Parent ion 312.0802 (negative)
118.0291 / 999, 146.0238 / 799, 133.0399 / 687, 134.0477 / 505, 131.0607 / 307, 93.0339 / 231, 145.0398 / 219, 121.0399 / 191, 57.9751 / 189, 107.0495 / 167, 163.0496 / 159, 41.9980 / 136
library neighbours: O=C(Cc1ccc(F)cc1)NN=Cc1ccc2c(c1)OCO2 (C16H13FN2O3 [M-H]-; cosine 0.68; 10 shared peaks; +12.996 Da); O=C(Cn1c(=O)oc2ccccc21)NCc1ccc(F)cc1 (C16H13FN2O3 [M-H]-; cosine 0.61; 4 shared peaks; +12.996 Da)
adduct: [M-H]-
candidate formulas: C14H17FNO4P (-1.4 ppm), C9H17F5NO3P (+2.7 ppm), C16H15N3O2S (-3.3 ppm), C16H12FN3O3 (+3.9 ppm), C14H9F2N7 (-4.1 ppm); 26 CHNOPSFCl formulas within 5 ppm
formula: C16H15N3O2S
smiles: Cc1cccc(NC(=S)NN=Cc2ccc3c(c2)OCO3)c1
instrument: Orbitrap ID-X
collision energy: 60% (normalized)
